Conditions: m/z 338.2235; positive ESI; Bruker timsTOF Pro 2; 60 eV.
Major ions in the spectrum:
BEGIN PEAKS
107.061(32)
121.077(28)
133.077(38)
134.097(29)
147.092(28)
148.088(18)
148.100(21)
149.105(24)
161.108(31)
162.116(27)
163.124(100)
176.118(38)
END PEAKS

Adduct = [M+H]+
Formula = C21H27N3O
Smiles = Cc1cc(C)c2c(c1)C(NCc1ccc(N3CCCC3)nc1)CCO2
